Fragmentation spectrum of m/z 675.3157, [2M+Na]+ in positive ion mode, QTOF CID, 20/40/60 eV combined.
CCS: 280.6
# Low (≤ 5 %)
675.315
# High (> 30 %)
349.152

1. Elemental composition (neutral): C19H22N2O3
2. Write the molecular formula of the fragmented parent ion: C38H44N4NaO6+
